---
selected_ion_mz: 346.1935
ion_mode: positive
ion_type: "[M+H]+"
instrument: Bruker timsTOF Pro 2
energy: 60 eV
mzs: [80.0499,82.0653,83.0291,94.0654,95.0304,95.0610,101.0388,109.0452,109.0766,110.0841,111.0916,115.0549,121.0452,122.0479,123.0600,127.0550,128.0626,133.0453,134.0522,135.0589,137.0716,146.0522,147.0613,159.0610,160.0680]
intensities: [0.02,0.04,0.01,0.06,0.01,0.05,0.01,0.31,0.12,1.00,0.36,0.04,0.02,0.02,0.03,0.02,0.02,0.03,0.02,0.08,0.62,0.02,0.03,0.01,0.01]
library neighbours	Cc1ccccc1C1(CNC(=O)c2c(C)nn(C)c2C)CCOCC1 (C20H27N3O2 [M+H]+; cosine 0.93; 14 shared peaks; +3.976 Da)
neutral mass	345.1853
candidate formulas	C21H28ClNO (+0.8 ppm), C19H24FN3O2 (+2.8 ppm), C19H27N3OS (-3.7 ppm), C14H25ClFN7 (+5.3 ppm), C17H23F4N3 (+9.9 ppm); 39 CHNOPSFCl formulas within 10 ppm
formula	C19H24FN3O2
fragments	133.0453 C9H6F+, 123.0600 C8H8F+, 111.0916 C6H11N2+, 110.0841 C6H10N2+, 109.0452 C7H6F+, 94.0654 C6H8N+, 82.0653 C5H8N+
diagnostic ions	109.0452 = fluorobenzyl
smiles	Cc1nn(C)c(C)c1C(=O)NCC1(c2ccc(F)cc2)CCOCC1
